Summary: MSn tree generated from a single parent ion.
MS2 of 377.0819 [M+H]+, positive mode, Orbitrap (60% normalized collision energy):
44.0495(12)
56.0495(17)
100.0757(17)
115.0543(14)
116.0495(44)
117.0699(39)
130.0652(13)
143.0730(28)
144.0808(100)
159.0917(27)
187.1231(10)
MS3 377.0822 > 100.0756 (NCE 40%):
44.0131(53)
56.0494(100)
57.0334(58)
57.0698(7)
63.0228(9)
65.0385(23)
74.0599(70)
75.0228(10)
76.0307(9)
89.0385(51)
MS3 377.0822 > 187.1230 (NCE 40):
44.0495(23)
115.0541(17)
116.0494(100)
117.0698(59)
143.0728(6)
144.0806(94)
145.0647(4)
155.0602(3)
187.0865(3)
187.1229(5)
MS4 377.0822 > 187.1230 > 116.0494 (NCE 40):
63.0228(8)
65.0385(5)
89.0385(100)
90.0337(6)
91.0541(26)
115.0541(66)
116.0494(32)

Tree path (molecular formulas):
C19H19Cl2N2O2+ -(C7H4Cl2O2)-> C12H15N2+ -(C4H9N)-> C8H6N+
{"formula": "C19H18Cl2N2O2", "smiles": "CC(Oc1ccc(Cl)cc1Cl)C(=O)NN=C1CCCc2ccccc21"}
